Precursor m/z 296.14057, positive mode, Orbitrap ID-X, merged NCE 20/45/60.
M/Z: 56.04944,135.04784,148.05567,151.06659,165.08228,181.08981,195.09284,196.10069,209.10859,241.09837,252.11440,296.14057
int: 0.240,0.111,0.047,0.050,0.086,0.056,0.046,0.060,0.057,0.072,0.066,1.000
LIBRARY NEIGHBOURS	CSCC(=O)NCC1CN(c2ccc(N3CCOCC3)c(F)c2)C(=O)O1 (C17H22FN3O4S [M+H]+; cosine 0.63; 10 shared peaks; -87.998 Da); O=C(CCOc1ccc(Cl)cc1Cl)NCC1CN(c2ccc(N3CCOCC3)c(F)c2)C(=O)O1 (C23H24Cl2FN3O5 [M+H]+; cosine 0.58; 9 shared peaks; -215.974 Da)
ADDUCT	[M+H]+
FORMULA	C14H18FN3O3
FRAGMENTS	252.11440 C12H15FN3O2+; 241.09837 C11H14FN2O3+; 165.08228 C9H10FN2+; 135.04784 C8H6FN+; 56.04944 C3H6N+
RDBE	7
GROUPS	primary amine, aniline nitrogen, carbamate, benzene ring, morpholine, aryl fluoride
SMILES	NCC1CN(c2ccc(N3CCOCC3)c(F)c2)C(=O)O1
